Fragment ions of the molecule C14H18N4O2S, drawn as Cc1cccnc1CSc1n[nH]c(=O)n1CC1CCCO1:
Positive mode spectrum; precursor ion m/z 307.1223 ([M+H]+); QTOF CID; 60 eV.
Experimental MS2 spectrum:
(107.073 100.0%), (106.066 58.1%)
(92.050 11.6%), (138.038 7.8%)
(79.055 7.1%), (77.039 6.3%)
(79.042 3.4%), (136.022 2.3%)
CCS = 164.7
